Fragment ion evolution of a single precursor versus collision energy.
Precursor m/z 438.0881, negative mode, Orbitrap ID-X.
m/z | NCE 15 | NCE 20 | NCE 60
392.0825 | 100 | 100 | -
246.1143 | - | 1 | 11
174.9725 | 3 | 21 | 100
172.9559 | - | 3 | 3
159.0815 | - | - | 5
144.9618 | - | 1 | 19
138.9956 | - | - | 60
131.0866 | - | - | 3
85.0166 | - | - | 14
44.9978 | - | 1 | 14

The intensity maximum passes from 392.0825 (C20H20Cl2NO3-) at low energy to 174.9725 (C7H5Cl2O-) at high energy.
Adduct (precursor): [M+HCOO]-. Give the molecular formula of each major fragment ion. 392.0825 C20H20Cl2NO3-, 246.1143 C14H16NO3-, 174.9725 C7H5Cl2O-, 144.9618 C6H3Cl2-, 138.9956 C7H4ClO-, 85.0166 C3H3NO2-. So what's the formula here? C20H21Cl2NO3. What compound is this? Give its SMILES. O=C(NCC1(c2ccccc2)CCOCC1)C(O)c1cc(Cl)cc(Cl)c1.
